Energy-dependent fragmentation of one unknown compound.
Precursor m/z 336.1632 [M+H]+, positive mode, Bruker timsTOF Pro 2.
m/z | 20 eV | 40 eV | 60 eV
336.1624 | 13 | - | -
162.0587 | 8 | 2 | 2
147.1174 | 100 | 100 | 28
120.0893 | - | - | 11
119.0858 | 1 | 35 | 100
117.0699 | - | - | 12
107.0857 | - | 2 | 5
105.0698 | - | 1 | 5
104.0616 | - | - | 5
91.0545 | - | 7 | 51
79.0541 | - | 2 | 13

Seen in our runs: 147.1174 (C11H15+) tops the low-energy scan, 119.0858 (C9H11+) tops the high-energy scan.
fragments: 147.1174 C11H15+, 119.0858 C9H11+, 117.0699 C9H9+, 91.0545 C7H7+, 79.0541 C6H7+
formula: C18H25NO3S
smiles: c1(C(C)(C)C(=O)N2CC3CS(=O)(=O)CC3C2)ccc(CC)cc1
